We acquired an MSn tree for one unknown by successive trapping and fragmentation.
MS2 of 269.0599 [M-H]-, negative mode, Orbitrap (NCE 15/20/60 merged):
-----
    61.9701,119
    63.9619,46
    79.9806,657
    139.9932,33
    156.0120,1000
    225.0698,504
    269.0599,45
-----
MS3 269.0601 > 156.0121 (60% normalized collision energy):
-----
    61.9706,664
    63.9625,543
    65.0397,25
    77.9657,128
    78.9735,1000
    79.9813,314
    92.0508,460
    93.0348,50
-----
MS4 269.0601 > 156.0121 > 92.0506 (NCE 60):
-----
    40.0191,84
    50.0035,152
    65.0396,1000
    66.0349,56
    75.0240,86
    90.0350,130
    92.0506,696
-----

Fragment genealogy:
C11H13N2O4S- -(C5H7NO2)-> C6H6NO2S-
{"formula": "C11H14N2O4S", "smiles": "C=CCN(C)c1ccc(S(N)(=O)=O)cc1C(=O)O"}
